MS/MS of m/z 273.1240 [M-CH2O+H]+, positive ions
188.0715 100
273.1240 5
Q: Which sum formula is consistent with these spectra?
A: C16H18N2O4
Q: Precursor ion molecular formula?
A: C15H17N2O3+
Q: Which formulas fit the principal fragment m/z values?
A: 188.0715 C11H10NO2+
Q: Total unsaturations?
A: 9
Q: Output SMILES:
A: COc1cc(C(=O)NCC2CCOC2c2ccccc2)on1
Q: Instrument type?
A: Bruker timsTOF Pro 2
Q: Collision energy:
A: 20 eV
Q: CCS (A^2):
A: 164.7
